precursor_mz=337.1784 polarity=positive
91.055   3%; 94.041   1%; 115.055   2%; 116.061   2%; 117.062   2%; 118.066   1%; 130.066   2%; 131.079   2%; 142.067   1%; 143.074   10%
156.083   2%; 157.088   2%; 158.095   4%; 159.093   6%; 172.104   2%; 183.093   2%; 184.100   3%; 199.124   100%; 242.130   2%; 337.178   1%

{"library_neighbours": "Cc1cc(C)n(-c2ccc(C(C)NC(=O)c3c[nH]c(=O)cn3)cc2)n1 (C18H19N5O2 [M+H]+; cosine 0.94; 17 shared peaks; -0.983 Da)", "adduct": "[M+H]+", "candidate_formulas": "C20H26F2S (-3.6 ppm), C18H20N6O (+3.8 ppm), C14H25FN2O6 (+4.3 ppm); 38 CHNOPSFCl formulas within 10 ppm", "formula": "C18H20N6O", "smiles": "Cc1cc(C)n(-c2ccc(C(C)NC(=O)c3nccnc3N)cc2)n1", "instrument": "Bruker timsTOF Pro 2", "collision_energy": "20/40/60 eV combined"}
